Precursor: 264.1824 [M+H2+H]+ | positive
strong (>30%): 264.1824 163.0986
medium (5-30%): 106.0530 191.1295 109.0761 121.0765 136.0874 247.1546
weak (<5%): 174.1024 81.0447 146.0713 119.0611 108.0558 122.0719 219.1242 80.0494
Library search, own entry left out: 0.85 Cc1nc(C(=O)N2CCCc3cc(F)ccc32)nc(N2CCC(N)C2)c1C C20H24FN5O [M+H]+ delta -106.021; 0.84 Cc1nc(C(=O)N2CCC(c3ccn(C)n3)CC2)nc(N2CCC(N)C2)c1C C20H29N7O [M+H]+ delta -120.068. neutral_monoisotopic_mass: 261.1590. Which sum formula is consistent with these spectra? C13H19N5O. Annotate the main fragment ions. 163.0986 C8H11N4+, 109.0761 C6H9N2+, 106.0530 C6H6N2+. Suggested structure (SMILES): COC1CN(Cc2cc[nH]c2)CC1c1cn(C)nn1. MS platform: Bruker timsTOF Pro 2. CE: stepped 20/40/60 eV. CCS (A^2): 161.9.
